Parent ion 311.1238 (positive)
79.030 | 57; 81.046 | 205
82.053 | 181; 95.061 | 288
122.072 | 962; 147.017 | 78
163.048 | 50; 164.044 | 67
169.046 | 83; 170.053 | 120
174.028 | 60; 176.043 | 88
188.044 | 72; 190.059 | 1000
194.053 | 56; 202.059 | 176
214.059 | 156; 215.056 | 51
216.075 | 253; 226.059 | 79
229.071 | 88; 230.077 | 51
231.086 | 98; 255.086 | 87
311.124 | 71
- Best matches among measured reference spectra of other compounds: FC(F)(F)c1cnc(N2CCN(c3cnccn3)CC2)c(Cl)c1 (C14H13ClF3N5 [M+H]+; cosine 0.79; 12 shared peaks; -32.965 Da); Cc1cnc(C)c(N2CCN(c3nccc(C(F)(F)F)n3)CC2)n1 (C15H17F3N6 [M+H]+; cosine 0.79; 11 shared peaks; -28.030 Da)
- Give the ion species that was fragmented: [M+H]+
- Best-fit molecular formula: C13H13F3N6
- Compute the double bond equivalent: 9
- Proposed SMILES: FC(F)(F)c1ccnc(N2CCN(c3cnccn3)CC2)n1
- Instrument: Bruker timsTOF Pro 2
- CE: 40 eV
- Collision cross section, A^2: 173.5
